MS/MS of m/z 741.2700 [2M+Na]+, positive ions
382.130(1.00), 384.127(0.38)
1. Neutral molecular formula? C19H22ClN3O2
2. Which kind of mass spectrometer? Bruker timsTOF Pro 2
3. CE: 60 eV
4. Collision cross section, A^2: 277.8
